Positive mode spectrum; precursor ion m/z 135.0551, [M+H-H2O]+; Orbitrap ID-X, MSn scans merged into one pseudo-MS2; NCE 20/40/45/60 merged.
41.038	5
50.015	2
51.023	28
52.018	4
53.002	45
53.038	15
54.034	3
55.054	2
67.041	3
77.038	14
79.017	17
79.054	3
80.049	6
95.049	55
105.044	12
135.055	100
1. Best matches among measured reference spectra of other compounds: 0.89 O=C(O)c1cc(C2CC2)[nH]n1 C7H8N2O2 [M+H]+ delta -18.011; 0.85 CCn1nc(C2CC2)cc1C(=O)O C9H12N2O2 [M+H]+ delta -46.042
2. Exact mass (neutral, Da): 152.0586
3. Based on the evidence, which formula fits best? C7H8N2O2
4. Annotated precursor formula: C7H7N2O+
5. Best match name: 5,6-dihydro-4H-pyrrolo[1,2-b]pyrazole-2-carboxylic acid
6. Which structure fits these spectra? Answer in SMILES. c1(C(=O)O)cc2n(n1)CCC2
